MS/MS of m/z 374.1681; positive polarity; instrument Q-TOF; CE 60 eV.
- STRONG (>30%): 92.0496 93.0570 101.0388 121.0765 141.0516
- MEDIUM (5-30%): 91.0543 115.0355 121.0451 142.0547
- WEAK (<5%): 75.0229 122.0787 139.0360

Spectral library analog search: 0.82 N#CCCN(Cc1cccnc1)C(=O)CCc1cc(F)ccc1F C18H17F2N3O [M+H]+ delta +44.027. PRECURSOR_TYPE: [M+H]+. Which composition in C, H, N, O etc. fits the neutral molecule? C20H21F2N3O2. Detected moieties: amide; lactam; benzene ring; pyridine; aryl fluoride. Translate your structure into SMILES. CC(c1ccc(F)c(F)c1)N(C)C(=O)C1CC(=O)N(Cc2ccccn2)C1.
